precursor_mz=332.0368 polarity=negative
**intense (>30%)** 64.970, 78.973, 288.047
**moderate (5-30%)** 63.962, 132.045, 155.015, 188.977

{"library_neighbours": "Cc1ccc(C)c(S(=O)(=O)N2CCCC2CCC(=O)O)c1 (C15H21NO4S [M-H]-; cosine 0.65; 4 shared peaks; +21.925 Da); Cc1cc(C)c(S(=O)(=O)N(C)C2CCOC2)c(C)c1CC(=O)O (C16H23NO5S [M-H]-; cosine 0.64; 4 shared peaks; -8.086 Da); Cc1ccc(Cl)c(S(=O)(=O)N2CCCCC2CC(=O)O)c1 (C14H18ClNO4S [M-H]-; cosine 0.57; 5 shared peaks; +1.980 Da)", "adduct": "[M-H]-", "candidate_formulas": "C13H16ClNO5S (+0.9 ppm), C17H10F3NOS (+1.7 ppm), C14H18Cl2NO2P (-3.4 ppm), C20H9F2NS (+5.1 ppm); 92 CHNOPSFCl formulas within 10 ppm", "formula": "C13H16ClNO5S", "fragments": "288.047 C12H15ClNO3S-, 188.977 C7H6ClO2S-, 78.973 HNO2S-, 64.970 HO2S-, 63.962 O2S-", "smiles": "Cc1cccc(Cl)c1S(=O)(=O)N1CCOCC1CC(=O)O", "name": "2-[4-(2-chloro-6-methylbenzenesulfonyl)morpholin-3-yl]acetic acid", "instrument": "Bruker timsTOF Pro 2", "collision_energy": "40 eV", "ccs": "168.2"}
